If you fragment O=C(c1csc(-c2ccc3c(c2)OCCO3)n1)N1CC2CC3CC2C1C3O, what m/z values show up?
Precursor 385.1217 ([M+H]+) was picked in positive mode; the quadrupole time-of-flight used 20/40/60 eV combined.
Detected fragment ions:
mz,intensity,formula
161.048,9,
167.017,16,
174.056,28,
218.028,23,C11H8NO2S+
246.023,100,C12H8NO3S+
264.033,5,
367.112,25,C20H19N2O3S+
385.123,83,C20H21N2O4S+
